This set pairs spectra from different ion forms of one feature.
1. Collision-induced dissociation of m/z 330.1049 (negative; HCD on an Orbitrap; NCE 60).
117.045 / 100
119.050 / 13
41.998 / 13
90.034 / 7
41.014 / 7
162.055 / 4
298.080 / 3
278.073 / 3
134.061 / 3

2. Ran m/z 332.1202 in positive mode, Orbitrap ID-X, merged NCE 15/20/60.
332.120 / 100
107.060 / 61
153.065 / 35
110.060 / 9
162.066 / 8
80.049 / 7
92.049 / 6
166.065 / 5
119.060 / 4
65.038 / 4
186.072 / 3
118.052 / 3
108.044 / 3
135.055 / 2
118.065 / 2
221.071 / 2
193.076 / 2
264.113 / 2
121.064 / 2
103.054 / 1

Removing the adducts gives 331.1122 from 330.1049 as [M-H]-; 331.1129 from 332.1202 as [M+H]+.
1. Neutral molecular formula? C17H15F2N3O2
2. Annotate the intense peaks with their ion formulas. from the [M-H]- precursor, 298.080 C16H10F2N3O-; 162.055 C9H8NO2-; 119.050 C8H7O-; 117.045 C7H5N2-; 41.998 CNO-
3. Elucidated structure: CC(NC(=O)c1ccc2cncn2c1)c1cccc(OC(F)F)c1
